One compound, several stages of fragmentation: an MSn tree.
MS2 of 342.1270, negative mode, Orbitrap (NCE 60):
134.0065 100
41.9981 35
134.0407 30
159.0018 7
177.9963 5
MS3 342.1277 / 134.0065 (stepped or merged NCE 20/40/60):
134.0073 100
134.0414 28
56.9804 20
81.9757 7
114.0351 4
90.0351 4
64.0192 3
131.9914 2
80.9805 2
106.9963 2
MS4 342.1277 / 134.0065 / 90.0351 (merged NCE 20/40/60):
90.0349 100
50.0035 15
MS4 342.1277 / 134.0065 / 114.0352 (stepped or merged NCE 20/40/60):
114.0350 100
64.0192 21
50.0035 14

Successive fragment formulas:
C18H20N3O2S-, minus C11H16N2O2 gives C7H4NS-, minus CS gives C6H4N-
1. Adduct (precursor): [M-H]-
2. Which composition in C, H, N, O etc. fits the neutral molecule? C18H21N3O2S
3. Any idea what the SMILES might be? O=C(NC1CC(=O)N(C2CCCCC2)C1)c1cnc2ccsc2c1
